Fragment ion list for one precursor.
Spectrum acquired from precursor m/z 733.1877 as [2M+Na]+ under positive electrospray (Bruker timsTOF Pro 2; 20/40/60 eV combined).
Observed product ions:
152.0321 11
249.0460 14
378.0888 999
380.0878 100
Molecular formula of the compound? C18H17N3O3S. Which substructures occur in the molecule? amide; methoxy; carbamate; benzene ring; thiazole. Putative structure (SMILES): c1cc(-c2csc(NC(=O)CN(C)C(=O)OC)n2)cc2ccccc12.
